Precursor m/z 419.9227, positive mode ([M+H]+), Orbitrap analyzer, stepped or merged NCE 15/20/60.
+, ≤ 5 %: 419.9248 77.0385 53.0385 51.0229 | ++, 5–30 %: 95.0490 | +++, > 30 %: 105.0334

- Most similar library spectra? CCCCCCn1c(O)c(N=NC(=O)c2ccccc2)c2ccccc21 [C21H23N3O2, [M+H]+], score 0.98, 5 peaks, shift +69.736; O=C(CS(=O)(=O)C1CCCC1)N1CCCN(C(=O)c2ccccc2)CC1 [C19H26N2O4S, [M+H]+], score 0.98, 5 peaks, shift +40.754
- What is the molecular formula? C17H11Br2NO2
- Any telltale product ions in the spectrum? 105.0334 = benzoyl, 77.0385 = phenyl
- Translate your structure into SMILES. Cc1ccc2c(Br)cc(Br)c(OC(=O)c3ccccc3)c2n1
- Record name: Broxaldine
